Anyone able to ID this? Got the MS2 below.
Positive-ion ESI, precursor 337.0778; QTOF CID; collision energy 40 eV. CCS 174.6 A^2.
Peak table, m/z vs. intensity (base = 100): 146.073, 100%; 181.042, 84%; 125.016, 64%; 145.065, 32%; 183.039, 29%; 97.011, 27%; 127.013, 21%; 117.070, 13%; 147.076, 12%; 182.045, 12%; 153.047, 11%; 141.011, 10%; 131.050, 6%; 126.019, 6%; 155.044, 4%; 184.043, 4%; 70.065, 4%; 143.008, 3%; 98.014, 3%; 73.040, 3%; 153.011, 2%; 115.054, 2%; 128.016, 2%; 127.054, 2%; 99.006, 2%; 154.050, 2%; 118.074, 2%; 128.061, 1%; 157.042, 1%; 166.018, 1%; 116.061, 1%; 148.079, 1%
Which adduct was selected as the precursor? [M+H]+
Uncharged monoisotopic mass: 336.0699
What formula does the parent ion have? C16H18ClN2O2S+
Main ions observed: 181.042 C10H10ClO+; 153.047 C9H10Cl+; 145.065 C10H9O+; 141.011 C7H6ClO+; 131.050 C9H7O+; 125.016 C7H6Cl+; 117.070 C9H9+; 97.011 C5H5S+
m/z 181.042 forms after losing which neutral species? C6H8N2OS
Q: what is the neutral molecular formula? C16H17ClN2O2S
What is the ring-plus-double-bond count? 9
What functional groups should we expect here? urea; benzene ring; thiophene; aryl chloride
Structure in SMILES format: O=C(NCc1ccsc1)NC1CCCOc2cc(Cl)ccc21
